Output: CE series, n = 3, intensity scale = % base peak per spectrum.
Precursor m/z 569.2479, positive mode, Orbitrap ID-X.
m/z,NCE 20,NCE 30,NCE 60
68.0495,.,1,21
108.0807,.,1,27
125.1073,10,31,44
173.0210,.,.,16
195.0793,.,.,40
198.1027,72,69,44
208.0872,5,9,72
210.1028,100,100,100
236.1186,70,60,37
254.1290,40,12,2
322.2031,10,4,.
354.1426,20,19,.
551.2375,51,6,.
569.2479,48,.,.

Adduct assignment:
[M+H]+
State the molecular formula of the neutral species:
C29H31F3N6O3
Structural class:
Benzoic acids and derivatives
Annotation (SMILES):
O=C(NCC(=O)N1CCC(NC2CCC(O)(c3ccc(-c4ncccn4)cn3)CC2)C1)c1cccc(C(F)(F)F)c1
